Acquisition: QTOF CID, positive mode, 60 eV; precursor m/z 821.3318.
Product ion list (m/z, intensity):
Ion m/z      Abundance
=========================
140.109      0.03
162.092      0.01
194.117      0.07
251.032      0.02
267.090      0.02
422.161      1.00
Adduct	[2M+Na]+
Neutral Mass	399.1707
Formula	C20H22FN5O3
Smiles	CC1CN(C(=O)Nc2ccn(-c3ccc(C#N)cc3F)n2)CC2(CCOC2C)O1
